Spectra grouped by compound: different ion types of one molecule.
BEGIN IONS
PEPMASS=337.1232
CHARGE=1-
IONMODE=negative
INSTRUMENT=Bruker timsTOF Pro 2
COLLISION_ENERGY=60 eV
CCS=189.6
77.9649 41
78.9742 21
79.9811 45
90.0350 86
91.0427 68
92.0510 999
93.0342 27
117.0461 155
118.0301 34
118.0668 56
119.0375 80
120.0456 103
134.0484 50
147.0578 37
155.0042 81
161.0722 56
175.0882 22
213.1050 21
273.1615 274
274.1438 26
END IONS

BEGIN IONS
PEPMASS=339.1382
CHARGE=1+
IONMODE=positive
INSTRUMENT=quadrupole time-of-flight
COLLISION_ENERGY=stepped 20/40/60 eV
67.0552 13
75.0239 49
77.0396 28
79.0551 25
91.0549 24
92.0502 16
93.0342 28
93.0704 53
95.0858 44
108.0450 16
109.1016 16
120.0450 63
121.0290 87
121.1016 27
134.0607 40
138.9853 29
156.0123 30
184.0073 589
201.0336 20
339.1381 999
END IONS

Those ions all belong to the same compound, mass 338.1305 from 337.1232 as [M-H]-, 338.1309 from 339.1382 as [M+H]+.
{"formula": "C16H22N2O4S", "fragments": "from the [M+H]+ precursor, 184.0073 C7H6NO3S+, 120.0450 C7H6NO+, 95.0858 C7H11+, 93.0704 C7H9+, 75.0239 C6H3+", "smiles": "CC1N(C(=O)c2ccc(S(N)(=O)=O)cc2)CCC12CCOCC2"}
